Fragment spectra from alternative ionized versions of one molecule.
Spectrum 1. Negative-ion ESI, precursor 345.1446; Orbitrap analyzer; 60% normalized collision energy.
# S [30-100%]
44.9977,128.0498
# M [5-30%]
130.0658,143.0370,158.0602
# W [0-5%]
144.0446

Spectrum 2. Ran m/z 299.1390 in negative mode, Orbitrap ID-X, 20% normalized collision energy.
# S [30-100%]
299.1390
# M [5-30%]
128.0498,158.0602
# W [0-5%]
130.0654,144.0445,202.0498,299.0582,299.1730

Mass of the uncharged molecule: 300.1464 from 345.1446 as [M+HCOO]-; 300.1463 from 299.1390 as [M-H]-.
FORMULA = C17H20N2O3
FRAGMENTS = from the [M-H]- precursor, 158.0602 C10H8NO-; 144.0445 C9H6NO-; 130.0654 C9H8N-; 128.0498 C9H6N-
SMILES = COc1ccc2nccc(C(=O)NCC3CCOCC3)c2c1
